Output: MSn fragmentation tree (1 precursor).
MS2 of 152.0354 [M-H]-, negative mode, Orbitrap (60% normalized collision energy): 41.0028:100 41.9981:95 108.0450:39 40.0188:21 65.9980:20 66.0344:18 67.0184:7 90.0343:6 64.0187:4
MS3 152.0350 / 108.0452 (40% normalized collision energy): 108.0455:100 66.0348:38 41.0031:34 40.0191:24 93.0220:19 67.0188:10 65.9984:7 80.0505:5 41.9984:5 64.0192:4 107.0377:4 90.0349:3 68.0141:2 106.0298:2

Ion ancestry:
C7H6NO3-, minus CO2 gives C6H6NO-
FORMULA	C7H7NO3
SMILES	C(=O)(O)c1c[nH]c(=O)cc1C
